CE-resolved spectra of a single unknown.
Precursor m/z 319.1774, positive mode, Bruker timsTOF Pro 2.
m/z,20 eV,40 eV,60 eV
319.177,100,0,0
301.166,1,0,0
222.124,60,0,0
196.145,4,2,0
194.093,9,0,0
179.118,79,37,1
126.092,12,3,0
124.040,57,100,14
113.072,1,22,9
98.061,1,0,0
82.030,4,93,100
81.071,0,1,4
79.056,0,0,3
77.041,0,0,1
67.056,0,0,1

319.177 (C16H23N4O3+) dominates at low energy and 82.030 (C4H4NO+) at high energy.
Which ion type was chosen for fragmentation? [M+H]+
Formula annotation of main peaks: 222.124 C11H16N3O2+, 179.118 C10H15N2O+, 126.092 C7H12NO+, 124.040 C6H6NO2+, 113.072 C5H9N2O+, 82.030 C4H4NO+
Molecular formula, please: C16H22N4O3
In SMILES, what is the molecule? CCc1nnc(CC2CCC(NC(=O)c3c(C)noc3C)C2)o1
Which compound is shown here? N-[(1S,3R)-3-[(5-ethyl-1,3,4-oxadiazol-2-yl)methyl]cyclopentyl]-3,5-dimethyl-1,2-oxazole-4-carboxamide
